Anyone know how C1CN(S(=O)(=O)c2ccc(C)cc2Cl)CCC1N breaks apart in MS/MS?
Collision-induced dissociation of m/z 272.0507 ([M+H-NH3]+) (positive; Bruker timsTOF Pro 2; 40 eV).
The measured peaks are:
**Large (above 30% of base peak)** 125.017
**Medium (5-30%)** 107.048	141.011	188.987
CCS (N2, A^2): 151.1
